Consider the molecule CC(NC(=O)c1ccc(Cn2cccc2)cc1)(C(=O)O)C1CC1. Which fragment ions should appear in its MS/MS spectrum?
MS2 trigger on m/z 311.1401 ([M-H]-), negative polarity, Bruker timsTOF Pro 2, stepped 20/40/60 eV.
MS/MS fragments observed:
m/z = 66.0355,155.0731,156.0819,159.0819,198.0925,199.0870,226.1249,267.1508,311.1407
Relative intensity = 247,37,435,26,23,37,106,1000,926
